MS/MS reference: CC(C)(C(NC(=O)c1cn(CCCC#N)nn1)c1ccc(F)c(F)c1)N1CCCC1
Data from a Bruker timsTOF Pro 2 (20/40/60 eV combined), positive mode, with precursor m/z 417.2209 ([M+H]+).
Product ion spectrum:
strong (>30%): 417.222 [C21H27F2N6O+] 167.068
medium (5-30%): 127.037 346.149 [C17H18F2N5O+] 112.113 [C7H14N+] 238.141 [C14H18F2N+] 72.082 [C4H10N+]
weak (<5%): 135.056 224.089 [C12H12F2NO+] 318.143 147.062 249.084 137.072 141.052 165.052 152.044
